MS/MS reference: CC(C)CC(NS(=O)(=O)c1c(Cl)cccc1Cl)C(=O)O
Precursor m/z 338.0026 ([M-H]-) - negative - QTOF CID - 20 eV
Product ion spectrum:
MAJOR, >30%: 274.0310 [C11H13ClNO3S-]. MODERATE, 5-30%: 144.9616 [C6H3Cl2-]	208.9236 [C6H3Cl2O2S-]	223.9349 [C6H4Cl2NO2S-]	302.0265 [C12H13ClNO4S-]	338.0025 [C12H14Cl2NO4S-]. MINOR, <5%: 128.0718 [C6H10NO2-]	173.9542	174.9631 [C6H4ClO2S-]	190.9572	194.0745	258.0353 [C11H13ClNO2S-].
Collision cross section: 236.0
